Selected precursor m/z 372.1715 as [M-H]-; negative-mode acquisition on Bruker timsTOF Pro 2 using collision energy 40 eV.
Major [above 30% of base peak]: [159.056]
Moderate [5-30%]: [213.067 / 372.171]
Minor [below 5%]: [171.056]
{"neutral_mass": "373.1790", "formula": "C23H23N3O2", "smiles": "O=C(CCCc1nc2ccccc2c(=O)[nH]1)N1CC2CCC1c1ccccc12"}
